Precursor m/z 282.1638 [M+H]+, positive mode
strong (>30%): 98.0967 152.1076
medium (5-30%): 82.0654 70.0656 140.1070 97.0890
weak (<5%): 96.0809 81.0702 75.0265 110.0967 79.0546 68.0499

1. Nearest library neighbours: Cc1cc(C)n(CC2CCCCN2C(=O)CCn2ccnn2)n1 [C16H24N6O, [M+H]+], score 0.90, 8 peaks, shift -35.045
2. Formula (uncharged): C14H23N3OS
3. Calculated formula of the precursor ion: C14H24N3OS+
4. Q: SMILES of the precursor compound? c1c(C)cnn1CC1CCCCN1C(=O)CCSC
5. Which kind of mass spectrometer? Bruker timsTOF Pro 2
6. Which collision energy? 60 eV
7. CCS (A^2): 164.4
